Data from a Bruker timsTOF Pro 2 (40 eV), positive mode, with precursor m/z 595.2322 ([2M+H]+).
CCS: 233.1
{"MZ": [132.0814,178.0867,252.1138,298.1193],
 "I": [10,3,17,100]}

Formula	C16H15N3O3
Groups	carboxylic acid; amide; benzene ring; pyrimidine
Smiles	O=C(O)C1c2ccccc2CCN1C(=O)Cc1cncnc1
